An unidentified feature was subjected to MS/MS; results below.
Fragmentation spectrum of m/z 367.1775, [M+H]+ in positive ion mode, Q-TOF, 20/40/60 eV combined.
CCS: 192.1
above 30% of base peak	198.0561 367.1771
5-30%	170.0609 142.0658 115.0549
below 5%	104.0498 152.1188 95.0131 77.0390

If [M+H]+ is correct, the neutral compound is 367.1775 - 1.0073 = 366.1702 Da.
10 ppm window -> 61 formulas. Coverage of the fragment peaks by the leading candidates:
C20H22N4O3 +2.8 ppm, 100%
C15H23ClN8O +5.2 ppm, 100%
C14H23N8O2P +5.6 ppm, 100%
Result: C20H22N4O3 (+2.8 ppm, RDBE 12). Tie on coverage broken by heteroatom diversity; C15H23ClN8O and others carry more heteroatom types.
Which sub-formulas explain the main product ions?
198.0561 C12H8NO2+, loss of C8H15N3O
170.0609 C11H8NO+, loss of C9H15N3O2
152.1188 C8H14N3+, loss of C12H9NO3
142.0658 C10H8N+, loss of C10H15N3O3
104.0498 C7H6N+, loss of C13H17N3O3
Identified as 1-[1-(6-phenoxypyridine-3-carbonyl)piperidin-4-yl]imidazolidin-2-one (C20H22N4O3); SMILES: c1ccc(Oc2ccc(C(=O)N3CCC(N4CCNC4=O)CC3)cn2)cc1
